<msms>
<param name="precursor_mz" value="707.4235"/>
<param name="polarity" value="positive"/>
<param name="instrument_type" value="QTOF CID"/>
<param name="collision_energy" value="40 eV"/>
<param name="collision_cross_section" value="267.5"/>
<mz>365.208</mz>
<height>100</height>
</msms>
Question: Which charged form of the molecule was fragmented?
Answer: [2M+Na]+
Question: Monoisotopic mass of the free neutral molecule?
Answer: 342.2168
Question: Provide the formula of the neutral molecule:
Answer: C18H26N6O
